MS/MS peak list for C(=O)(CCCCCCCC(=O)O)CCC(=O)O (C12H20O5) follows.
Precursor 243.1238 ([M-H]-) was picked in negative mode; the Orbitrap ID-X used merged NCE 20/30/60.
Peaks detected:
> 99.0087|179
> 125.0971|38
> 163.1128|49
> 181.1231|225
> 199.1335|157
> 207.1021|330
> 225.1124|686
> 243.1225|1000
